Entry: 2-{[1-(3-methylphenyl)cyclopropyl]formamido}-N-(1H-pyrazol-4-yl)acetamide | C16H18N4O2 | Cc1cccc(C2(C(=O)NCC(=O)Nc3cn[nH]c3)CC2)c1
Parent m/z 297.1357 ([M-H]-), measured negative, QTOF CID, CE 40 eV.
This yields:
82.041=63
83.025=15
92.025=7
108.020=57
137.045=23
165.042=100
186.092=23
214.085=10
Collision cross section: 176.6
